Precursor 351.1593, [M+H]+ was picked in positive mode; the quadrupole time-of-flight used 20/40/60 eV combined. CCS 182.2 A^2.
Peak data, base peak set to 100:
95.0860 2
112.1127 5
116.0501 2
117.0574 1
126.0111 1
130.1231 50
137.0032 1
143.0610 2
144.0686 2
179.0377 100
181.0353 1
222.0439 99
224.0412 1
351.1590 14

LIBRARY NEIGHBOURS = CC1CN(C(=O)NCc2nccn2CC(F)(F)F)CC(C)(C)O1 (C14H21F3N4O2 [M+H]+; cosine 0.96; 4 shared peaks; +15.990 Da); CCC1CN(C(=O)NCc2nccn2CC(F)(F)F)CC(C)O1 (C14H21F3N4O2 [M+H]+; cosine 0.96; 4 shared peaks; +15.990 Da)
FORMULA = C17H23ClN4O2
SMILES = Cn1c(CNC(=O)N2CCCC(C)(CO)C2)nc2cccc(Cl)c21
